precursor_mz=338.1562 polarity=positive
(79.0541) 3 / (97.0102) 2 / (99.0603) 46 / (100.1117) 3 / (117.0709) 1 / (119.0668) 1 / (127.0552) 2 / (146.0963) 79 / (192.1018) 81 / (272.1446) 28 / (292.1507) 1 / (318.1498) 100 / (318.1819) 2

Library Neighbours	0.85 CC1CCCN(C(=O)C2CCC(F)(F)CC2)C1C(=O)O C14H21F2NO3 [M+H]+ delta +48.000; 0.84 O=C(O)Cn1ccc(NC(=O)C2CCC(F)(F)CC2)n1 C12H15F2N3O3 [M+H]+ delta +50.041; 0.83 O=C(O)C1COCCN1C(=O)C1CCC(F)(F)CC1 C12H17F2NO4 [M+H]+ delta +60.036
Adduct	[M+H]+
Formula	C18H21F2NO3
Precursor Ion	C18H22F2NO3+
Fragments	318.1498 C18H21FNO3+, 192.1018 C11H14NO2+, 146.0963 C10H12N+
Neutral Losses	FH (hydrogen fluoride) to 318.1498
Smiles	O=C(C1CCC(F)(F)CC1)N1CCC(C(=O)O)(c2ccccc2)C1
Name	1-(4,4-difluorocyclohexanecarbonyl)-3-phenylpyrrolidine-3-carboxylic acid
Instrument	Orbitrap ID-X
Collision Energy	30% (normalized)
